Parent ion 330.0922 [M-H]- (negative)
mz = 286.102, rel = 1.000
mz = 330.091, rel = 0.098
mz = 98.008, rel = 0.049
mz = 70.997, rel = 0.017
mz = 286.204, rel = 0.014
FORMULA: C16H17N3O3S
SMILES: Cc1csc(C(NC(=O)c2ccc(C(=O)O)c(C)n2)C2CC2)n1
INSTRUMENT: Bruker timsTOF Pro 2
COLLISION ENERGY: 20 eV
CCS: 191.4
